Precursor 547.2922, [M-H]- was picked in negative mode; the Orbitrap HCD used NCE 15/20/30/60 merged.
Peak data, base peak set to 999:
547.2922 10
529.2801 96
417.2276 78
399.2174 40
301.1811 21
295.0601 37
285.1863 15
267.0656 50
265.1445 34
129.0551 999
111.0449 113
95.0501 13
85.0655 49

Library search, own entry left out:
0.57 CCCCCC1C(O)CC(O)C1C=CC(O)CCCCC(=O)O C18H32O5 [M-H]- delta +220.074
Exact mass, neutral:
548.2985
What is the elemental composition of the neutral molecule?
C30H44O9
Fragment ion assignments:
529.2801 C30H41O8-, 129.0551 C6H9O3-, 111.0449 C6H7O2-
Which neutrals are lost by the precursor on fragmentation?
H2O (water) to 529.2801
Biosynthesis-based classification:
Terpenoids; Triterpenoids
Functional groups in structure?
carboxylic acid; ketone; alcohol; steroid-type tetracycle
Molecular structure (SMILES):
CC(CC(=O)CC(C)(O)C1CC(=O)C2(C)C3=C(C(=O)C(O)C12C)C1(C)CCC(O)C(C)(C)C1CC3O)C(=O)O
Compound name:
20-Hydroxylganoderic acid G
